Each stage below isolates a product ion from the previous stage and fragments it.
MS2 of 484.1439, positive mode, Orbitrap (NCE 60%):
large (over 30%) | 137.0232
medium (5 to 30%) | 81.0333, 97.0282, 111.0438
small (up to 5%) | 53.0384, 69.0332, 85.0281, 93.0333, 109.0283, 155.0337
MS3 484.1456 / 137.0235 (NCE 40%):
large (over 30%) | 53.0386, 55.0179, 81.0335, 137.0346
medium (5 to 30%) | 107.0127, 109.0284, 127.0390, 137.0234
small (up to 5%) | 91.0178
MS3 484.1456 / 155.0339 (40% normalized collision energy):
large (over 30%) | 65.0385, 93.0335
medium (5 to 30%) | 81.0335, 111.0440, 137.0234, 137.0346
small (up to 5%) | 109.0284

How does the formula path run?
C21H26NO12+, minus C14H21NO9 gives C7H5O3+
C21H26NO12+, minus C14H19NO8 gives C7H7O4+
1. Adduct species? [M+NH4]+
2. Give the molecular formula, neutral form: C21H22O12
3. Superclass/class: Tannins / Hydrolyzable tannins
4. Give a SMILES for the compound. COc1cc(C(=O)O)ccc1OC1OC(COC(=O)c2ccc(O)c(O)c2)C(O)C(O)C1O
